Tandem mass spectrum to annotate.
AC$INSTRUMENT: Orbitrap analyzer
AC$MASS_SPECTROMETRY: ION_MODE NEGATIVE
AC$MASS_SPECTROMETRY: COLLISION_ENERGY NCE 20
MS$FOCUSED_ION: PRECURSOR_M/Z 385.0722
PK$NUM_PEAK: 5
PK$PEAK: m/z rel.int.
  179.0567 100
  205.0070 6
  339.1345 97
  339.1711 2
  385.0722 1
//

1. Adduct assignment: [M-H]-
2. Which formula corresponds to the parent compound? C16H14N6O4S
3. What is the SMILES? Cn1ccnc1C1(CNC(=O)c2cc3cc[nH]c(=O)c3s2)NC(=O)NC1=O
